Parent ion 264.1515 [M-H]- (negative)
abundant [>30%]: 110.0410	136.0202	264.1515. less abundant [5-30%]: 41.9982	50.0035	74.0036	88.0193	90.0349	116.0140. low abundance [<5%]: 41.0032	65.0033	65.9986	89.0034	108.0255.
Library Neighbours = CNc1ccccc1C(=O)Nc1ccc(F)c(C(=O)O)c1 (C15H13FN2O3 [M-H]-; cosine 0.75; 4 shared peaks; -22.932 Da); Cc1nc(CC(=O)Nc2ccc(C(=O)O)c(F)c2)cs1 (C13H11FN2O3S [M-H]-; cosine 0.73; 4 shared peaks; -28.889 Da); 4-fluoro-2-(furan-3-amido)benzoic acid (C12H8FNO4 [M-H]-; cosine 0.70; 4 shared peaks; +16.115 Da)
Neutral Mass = 265.1590
Candidate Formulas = C14H20FN3O (-1.0 ppm), C17H19N3 (+3.3 ppm), C16H24ClN (-3.6 ppm), C7H17F2N9 (+4.8 ppm)
Formula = C14H20FN3O
Fragments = 136.0202 C7H3FNO-; 116.0140 C7H2NO-; 110.0410 C6H5FN-; 90.0349 C6H4N-; 41.9982 CNO-
Diagnostic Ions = 41.9982 = cyanate
Groups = primary amine, urea, benzene ring, piperidine, aryl fluoride
Smiles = NCCC1CCN(C(=O)Nc2cccc(F)c2)CC1
Instrument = Orbitrap ID-X, MSn scans merged into one pseudo-MS2
Collision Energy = merged NCE 20/40/45/60
